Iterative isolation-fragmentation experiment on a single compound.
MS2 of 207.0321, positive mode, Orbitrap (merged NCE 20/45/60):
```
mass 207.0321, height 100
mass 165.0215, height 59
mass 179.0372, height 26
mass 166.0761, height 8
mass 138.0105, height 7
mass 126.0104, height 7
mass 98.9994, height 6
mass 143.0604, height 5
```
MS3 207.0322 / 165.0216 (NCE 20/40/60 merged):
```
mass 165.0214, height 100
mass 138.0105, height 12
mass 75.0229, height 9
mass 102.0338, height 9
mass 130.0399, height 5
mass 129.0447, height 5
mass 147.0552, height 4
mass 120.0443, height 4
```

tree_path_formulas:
C10H8ClN2O+, minus C2H2O gives C8H6ClN2+
Ion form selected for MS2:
[M+H-H2O]+
Chemical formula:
C10H9ClN2O2
Propose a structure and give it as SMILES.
O=C(O)CCc1nc2c(Cl)cccc2[nH]1
